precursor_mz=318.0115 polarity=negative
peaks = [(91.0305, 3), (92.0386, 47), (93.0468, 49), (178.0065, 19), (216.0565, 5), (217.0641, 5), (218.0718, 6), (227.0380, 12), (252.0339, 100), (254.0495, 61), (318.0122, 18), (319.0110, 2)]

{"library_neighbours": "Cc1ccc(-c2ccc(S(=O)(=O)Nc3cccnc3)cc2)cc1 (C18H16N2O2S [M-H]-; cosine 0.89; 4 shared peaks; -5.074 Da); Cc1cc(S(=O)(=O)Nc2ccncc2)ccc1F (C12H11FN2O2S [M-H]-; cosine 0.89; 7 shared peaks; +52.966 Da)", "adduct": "[M-H]-", "candidate_formulas": "C14H10ClN3O2S (+1.7 ppm), C11H9Cl2F2N5 (-4.8 ppm), C8H10F4N3O2PS (+6.4 ppm); 79 CHNOPSFCl formulas within 10 ppm", "formula": "C14H10ClN3O2S", "fragments": "93.0468 C5H5N2-; 92.0386 C5H4N2-; 91.0305 C5H3N2-", "smiles": "O=S(=O)(Nc1ccncc1)c1ccc(Cl)c2ncccc12", "instrument": "Bruker timsTOF Pro 2", "collision_energy": "40 eV", "ccs": "166.5"}
